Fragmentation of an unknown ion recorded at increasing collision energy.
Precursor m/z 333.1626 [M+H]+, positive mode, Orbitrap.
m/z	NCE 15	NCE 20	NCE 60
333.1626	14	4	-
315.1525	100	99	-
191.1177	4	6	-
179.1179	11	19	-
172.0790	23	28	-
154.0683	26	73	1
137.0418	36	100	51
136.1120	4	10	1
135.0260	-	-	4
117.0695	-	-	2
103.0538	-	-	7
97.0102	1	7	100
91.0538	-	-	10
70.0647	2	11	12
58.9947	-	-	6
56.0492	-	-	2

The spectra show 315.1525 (C18H23N2OS+) as the strongest signal at low energy, with 97.0102 (C5H5S+) taking its place at high energy.
Deduce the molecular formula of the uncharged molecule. C18H24N2O2S. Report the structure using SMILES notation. CC(O)(CNC(=O)NCCCc1ccccc1)Cc1ccsc1.
